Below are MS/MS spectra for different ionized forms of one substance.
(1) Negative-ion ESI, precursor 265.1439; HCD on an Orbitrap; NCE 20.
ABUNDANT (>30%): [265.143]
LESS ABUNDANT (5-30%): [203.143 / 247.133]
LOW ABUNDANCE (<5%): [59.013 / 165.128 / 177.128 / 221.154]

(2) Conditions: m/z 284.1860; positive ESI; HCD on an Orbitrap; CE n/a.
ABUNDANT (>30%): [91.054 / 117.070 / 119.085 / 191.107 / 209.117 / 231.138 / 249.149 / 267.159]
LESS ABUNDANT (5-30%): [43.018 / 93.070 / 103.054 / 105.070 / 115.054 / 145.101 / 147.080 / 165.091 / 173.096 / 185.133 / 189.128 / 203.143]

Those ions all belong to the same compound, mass 266.1512 from 265.1439 as [M-H]-; 266.1522 from 284.1860 as [M+NH4]+.
Best-fit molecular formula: C15H22O4. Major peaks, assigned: from the [M-H]- precursor, 247.133 C15H19O3-; 221.154 C14H21O2-; 203.143 C14H19O-; 59.013 C2H3O2-. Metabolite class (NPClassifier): Terpenoids > Sesquiterpenoids > Iphionane sesquiterpenoids. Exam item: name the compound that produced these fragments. Cyperanic acid. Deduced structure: C=C(C(=O)O)C1CCC2(C)CCC(O)C2(C(C)=O)C1. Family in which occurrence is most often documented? Asteraceae.
